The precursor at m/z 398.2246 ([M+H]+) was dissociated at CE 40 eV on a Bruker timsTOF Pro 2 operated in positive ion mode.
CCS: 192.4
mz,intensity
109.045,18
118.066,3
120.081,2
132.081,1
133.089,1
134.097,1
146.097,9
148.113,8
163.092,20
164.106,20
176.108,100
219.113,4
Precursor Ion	C23H29FN3O2+
Formula	C23H28FN3O2
Rdbe	11
Smiles	O=C(NCc1ccccc1N1CCOCC1)NC1(c2ccc(F)cc2)CCCC1
